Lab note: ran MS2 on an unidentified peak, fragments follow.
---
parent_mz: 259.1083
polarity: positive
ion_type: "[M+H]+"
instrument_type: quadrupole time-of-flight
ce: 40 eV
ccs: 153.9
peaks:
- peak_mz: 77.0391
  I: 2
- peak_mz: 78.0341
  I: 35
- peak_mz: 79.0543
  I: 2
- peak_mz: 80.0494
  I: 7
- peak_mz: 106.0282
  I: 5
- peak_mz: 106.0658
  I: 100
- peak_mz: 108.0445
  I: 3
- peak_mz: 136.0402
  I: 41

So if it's [M+H]+, the molecule itself is 259.1083 - 1.0073 = 258.1010 Da.
The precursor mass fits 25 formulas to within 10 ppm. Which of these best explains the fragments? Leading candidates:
C7H14N8OS -0.4 ppm, 100%
C11H15FN2O4 -2.2 ppm, 100%
C14H14N2O3 +2.3 ppm, 100%
Equal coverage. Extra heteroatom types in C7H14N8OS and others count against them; C14H14N2O3 stands (+2.3 ppm, RDBE 9).
Product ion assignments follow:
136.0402 C7H6NO2+, loss of C7H9NO
106.0658 C7H8N+, loss of C7H7NO3
106.0282 C6H4NO+, loss of C8H11NO2
80.0494 C5H6N+, loss of C9H9NO3
78.0341 C5H4N+, loss of C9H11NO3
Proposed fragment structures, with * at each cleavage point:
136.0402 *C(=O)c1cccnc1OC
106.0658 *C(C)c1ccccn1
106.0282 *c1cccnc1OC
80.0494 *c1ccccn1
Compound: CC(OC(=O)c1cccnc1OC)c1ccccn1; Formula: C14H14N2O3
